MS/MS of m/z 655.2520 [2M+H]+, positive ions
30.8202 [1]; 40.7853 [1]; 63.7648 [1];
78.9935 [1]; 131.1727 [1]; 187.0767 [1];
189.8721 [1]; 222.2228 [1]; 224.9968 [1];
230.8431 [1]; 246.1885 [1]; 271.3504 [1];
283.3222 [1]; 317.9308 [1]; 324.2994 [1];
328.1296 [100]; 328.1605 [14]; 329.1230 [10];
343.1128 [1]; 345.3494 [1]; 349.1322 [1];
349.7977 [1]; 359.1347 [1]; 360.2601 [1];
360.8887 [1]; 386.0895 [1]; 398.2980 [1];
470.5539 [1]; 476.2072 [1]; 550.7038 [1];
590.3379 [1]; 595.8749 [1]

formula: C17H17N3O4
fragments: 328.1296 C17H18N3O4+
name: N-[4-(carbamoylmethoxy)phenyl]-6-cyclopropyl-2-oxo-1,2-dihydropyridine-4-carboxamide
smiles: NC(=O)COc1ccc(NC(=O)c2cc(C3CC3)[nH]c(=O)c2)cc1
instrument: Bruker timsTOF Pro 2
collision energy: 20 eV
ccs: 288.2
